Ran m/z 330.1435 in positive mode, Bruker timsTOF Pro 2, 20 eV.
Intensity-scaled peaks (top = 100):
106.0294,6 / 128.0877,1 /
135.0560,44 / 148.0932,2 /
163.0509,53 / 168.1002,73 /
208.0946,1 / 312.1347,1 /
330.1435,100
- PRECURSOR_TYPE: [M+H]+
- Neutral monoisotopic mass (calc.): 329.1351
- Write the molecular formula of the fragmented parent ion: C15H19F3N3O2+
- m/z 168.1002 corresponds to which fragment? C7H13F3N+
- Based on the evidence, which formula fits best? C15H18F3N3O2
- IHD? 7
- Which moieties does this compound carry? amide, pyridine, pyrrolidine, trifluoromethyl
- Propose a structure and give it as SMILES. CC1(C)C(C(F)(F)F)CCN1C(=O)CNC(=O)c1cccnc1
